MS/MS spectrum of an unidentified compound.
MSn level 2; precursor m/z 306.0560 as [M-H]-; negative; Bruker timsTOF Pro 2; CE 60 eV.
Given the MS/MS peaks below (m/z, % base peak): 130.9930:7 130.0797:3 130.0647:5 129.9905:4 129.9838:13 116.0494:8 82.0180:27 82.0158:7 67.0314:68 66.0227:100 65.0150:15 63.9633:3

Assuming [M-H]-, what neutral mass results? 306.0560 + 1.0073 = 307.0633 Da.
formula_candidates=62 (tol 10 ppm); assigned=C13H13N3O4S; error=+2.0 ppm; rdbe=9
Working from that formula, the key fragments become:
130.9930 C3H3N2O2S-, loss of C10H9NO2
129.9838 C3H2N2O2S-, loss of C10H10NO2
116.0494 C8H6N-, loss of C5H6N2O4S
67.0314 C3H3N2-, loss of C10H9NO4S
66.0227 C3H2N2-, loss of C10H10NO4S
65.0150 C3HN2-, loss of C10H11NO4S
Possible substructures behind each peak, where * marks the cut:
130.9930 *S(=O)(=O)c1cn[nH]c1
129.9838 *S(=O)(=O)c1cn[nH]c1
116.0494 *C1CN(*)c2ccccc21
67.0314 *c1cn[nH]c1
Spectrum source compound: O=C(O)CC1CN(S(=O)(=O)c2cn[nH]c2)c2ccccc21, C13H13N3O4S.
